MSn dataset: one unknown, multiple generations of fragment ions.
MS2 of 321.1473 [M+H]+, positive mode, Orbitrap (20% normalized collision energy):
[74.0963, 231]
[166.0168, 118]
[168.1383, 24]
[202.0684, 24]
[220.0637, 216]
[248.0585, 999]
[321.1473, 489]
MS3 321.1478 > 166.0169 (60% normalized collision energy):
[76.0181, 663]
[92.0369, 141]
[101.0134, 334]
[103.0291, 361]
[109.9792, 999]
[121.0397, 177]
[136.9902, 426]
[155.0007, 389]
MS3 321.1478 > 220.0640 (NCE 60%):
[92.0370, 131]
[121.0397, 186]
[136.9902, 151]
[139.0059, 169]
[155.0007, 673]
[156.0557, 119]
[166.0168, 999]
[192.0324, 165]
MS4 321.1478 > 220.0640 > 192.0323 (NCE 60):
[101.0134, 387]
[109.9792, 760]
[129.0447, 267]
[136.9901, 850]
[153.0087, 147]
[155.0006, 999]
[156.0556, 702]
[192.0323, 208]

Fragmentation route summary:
C16H22ClN4O+ -(C9H17NO)-> C7H5ClN3+
C16H22ClN4O+ -(C5H11NO)-> C11H11ClN3+ -(C2H4)-> C9H7ClN3+
Which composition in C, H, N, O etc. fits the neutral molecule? C16H21ClN4O. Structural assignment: CC(C)N(C)C(=O)C1CCN(c2ncc(C#N)cc2Cl)CC1.
